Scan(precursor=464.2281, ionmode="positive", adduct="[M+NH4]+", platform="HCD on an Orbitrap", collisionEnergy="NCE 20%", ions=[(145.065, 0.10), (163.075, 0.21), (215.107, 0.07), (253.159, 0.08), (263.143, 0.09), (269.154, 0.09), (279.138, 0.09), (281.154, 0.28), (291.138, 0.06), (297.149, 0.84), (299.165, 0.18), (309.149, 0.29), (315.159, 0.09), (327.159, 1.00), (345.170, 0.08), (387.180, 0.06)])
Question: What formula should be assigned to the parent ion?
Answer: C24H34NO8+
Question: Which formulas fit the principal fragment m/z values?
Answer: 327.159 C20H23O4+; 315.159 C19H23O4+; 309.149 C20H21O3+; 299.165 C19H23O3+; 297.149 C19H21O3+; 281.154 C19H21O2+; 163.075 C10H11O2+; 145.065 C10H9O+
Question: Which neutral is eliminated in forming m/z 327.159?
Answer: C4H11NO4
Question: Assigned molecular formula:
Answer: C24H30O8
Question: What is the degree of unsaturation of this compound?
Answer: 10
Question: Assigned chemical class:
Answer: Carboxylic acids and derivatives / Dicarboxylic acids and derivatives
Question: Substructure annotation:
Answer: ester, ketone, furan, epoxide
Question: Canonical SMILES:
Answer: CC(=O)OCC12C(=O)CC(C)C3(CC(c4ccoc4)OC3OC(C)=O)C1CCCC21CO1
Question: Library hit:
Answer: Gnaphalidin
Question: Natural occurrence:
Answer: Teucrium gnaphalodes
